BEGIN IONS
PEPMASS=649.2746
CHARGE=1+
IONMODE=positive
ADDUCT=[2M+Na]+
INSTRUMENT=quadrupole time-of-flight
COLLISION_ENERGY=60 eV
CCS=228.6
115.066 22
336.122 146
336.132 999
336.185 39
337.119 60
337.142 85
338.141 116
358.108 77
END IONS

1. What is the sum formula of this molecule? C17H19N3O3
2. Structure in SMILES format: c1(-n2cccn2)ccc(CC(=O)N2CCC(C(=O)O)CC2)cc1
3. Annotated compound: 1-{2-[4-(1H-pyrazol-1-yl)phenyl]acetyl}piperidine-4-carboxylic acid
